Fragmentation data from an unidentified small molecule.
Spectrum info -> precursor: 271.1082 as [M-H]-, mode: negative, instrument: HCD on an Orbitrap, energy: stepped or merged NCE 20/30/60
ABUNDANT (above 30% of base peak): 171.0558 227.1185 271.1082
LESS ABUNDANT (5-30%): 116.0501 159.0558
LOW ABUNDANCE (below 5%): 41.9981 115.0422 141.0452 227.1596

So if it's [M-H]-, the molecule itself is 271.1082 + 1.0073 = 272.1155 Da.
Accurate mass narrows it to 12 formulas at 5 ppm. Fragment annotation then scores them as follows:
C7H20N4O5S +0.1 ppm, 89%
C15H16N2O3 -2.3 ppm, 99%
C7H18ClFN6O2 -3.3 ppm, 97%
C8H13FN8O2 +3.4 ppm, 40%
Coverage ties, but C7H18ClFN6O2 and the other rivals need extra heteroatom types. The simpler C15H16N2O3 is right (-2.3 ppm; RDBE 9).
Diagnostic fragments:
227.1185 C14H15N2O-, loss of carbon dioxide (CO2)
171.0558 C10H7N2O-, loss of C5H8O2
159.0558 C9H7N2O-, loss of C6H8O2
116.0501 C8H6N-, loss of C7H9NO3
115.0422 C8H5N-, loss of C7H10NO3
41.9981 CNO-, loss of C14H15NO2; cyanate
Confirmed: O=C(O)CC1CCCN1C(=O)c1ccc2cc[nH]c2c1 (C15H16N2O3).
